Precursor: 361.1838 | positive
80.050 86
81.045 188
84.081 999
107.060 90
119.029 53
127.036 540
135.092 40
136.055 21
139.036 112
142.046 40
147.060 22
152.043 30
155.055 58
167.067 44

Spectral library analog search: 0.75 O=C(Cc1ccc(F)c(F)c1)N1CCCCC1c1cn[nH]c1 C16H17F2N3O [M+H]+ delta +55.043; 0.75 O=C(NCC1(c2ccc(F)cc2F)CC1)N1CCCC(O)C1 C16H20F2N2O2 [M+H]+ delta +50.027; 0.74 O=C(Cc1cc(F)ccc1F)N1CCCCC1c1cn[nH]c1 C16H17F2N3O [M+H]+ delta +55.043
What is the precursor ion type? [M+H]+
Suggest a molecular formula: C19H22F2N4O
Assign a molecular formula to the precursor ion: C19H23F2N4O+
Which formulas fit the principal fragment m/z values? 155.055 C8H7F2N+, 139.036 C8H5F2+, 127.036 C7H5F2+, 119.029 C8H4F+, 107.060 C6H7N2+, 84.081 C5H10N+, 81.045 C4H5N2+, 80.050 C5H6N+
Which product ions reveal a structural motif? 84.081 = tetrahydropyridinium (piperidine type)
Predicted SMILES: O=C(NCC1(c2ccc(F)cc2F)CC1)N1CCCCC1c1cn[nH]c1
Instrument: Bruker timsTOF Pro 2
Collision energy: 60 eV
CCS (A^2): 180.8
